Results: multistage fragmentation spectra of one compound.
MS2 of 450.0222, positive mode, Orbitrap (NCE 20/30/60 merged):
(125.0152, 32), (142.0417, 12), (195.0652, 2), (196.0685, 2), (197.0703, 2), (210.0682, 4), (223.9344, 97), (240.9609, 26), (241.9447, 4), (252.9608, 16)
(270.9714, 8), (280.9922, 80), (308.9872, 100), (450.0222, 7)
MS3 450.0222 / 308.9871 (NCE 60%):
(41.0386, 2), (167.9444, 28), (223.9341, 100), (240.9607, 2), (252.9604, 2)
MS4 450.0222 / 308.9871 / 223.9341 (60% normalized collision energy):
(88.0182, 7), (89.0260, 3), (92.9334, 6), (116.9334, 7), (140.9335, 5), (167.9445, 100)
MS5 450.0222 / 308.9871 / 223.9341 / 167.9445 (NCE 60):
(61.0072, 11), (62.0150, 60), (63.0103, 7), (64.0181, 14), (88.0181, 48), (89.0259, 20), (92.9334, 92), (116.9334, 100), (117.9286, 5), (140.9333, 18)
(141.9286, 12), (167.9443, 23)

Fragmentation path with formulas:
C19H18BrClN3O3+, minus C7H8ClN gives C12H10BrN2O3+, minus C4H7NO gives C8H3BrNO2+, minus C2O2 gives C6H3BrN+
{"adduct": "[M+H]+", "formula": "C19H17BrClN3O3", "smiles": "O=C(CCCn1c(=O)[nH]c2ccc(Br)cc2c1=O)NCc1cccc(Cl)c1"}
